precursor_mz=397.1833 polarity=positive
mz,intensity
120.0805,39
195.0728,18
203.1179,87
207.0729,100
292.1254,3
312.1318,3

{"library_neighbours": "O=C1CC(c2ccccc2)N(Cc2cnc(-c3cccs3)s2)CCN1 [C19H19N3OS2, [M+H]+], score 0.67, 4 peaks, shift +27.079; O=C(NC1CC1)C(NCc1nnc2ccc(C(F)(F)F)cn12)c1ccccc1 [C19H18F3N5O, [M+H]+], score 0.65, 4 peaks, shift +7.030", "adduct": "[M+H]+", "neutral_mass": "396.1762", "candidate_formulas": "C22H22F2N4O (-0.4 ppm), C13H25FN6O7 (-2.2 ppm), C17H20N10O2 (-2.6 ppm), C21H27ClF2N2O (-5.0 ppm); 51 CHNOPSFCl formulas within 5 ppm", "formula": "C22H22F2N4O", "fragments": "312.1318 C18H16F2N3+, 207.0729 C11H9F2N2+, 203.1179 C12H15N2O+, 195.0728 C10H9F2N2+, 120.0805 C8H10N+", "smiles": "Cn1cc(CNc2cccc(CN3CCCC3=O)c2)c(-c2cc(F)ccc2F)n1", "instrument": "Orbitrap ID-X", "collision_energy": "NCE 20"}
